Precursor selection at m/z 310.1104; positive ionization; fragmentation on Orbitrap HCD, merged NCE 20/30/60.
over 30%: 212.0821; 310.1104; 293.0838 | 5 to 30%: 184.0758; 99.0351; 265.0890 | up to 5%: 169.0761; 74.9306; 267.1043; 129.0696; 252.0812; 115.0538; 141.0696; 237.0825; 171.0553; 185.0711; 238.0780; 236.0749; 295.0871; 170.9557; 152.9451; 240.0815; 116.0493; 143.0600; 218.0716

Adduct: [M+H]+
Candidate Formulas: C13H21F2NOS2 (-0.5 ppm), C18H16ClN3 (-0.5 ppm), C16H12FN5O (+1.7 ppm), C6H18F3N7S2 (+4.5 ppm); 20 CHNOPSFCl formulas within 5 ppm
Formula: C16H12FN5O
Fragments: 293.0838 C16H10FN4O+; 212.0821 C12H10N3O+; 99.0351 C4H4FN2+
Smiles: CC1(c2ncncc2F)NC(=O)c2cc(-c3cn[nH]c3)ccc21
